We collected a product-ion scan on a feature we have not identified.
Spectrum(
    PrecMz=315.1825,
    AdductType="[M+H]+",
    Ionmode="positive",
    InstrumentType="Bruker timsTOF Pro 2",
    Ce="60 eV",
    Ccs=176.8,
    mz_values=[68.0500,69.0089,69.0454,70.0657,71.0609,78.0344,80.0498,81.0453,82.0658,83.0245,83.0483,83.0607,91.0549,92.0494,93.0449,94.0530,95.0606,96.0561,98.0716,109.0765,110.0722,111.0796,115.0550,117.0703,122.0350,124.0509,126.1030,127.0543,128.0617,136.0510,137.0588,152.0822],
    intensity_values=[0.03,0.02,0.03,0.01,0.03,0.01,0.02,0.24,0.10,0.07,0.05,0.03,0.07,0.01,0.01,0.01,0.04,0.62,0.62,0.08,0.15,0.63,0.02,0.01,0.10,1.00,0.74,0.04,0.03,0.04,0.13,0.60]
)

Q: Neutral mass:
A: 314.1743
Q: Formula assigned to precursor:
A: C17H23N4O2+
Q: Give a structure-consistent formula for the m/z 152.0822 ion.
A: C7H10N3O+
Q: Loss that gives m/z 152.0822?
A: C10H13NO
Q: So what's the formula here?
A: C17H22N4O2
Q: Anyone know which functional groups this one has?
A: urea, benzene ring, pyrazole
Q: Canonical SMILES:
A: C1CC(NC(=O)Nc2cc(CC)nn2C)C(c2ccccc2)O1
Q: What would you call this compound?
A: 3-(3-ethyl-1-methyl-1H-pyrazol-5-yl)-1-(2-phenyloxolan-3-yl)urea
